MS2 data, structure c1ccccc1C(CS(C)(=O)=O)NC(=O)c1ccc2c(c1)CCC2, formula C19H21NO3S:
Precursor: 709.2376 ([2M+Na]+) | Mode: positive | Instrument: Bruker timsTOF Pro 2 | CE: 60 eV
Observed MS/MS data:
5-30%: 145.0653	286.1210 [C18H17NNaO+] | 30-100%: 366.1140 [C19H21NNaO3S+]
CCS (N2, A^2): 272.4
